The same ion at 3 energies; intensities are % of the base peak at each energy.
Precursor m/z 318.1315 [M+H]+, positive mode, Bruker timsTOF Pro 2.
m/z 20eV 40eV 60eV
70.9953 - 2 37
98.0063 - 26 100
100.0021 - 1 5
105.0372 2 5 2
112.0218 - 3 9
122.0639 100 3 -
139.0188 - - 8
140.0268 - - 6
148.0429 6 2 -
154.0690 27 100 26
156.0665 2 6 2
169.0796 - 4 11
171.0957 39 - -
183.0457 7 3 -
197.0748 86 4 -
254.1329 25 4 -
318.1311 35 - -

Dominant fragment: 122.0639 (C4H12NOS+) at low energy, 98.0063 (C4H4NS+) at high energy.
1. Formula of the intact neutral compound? C13H23N3O2S2
2. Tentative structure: CC(CS(C)=O)NC(=O)NCc1csc(C(C)(C)C)n1
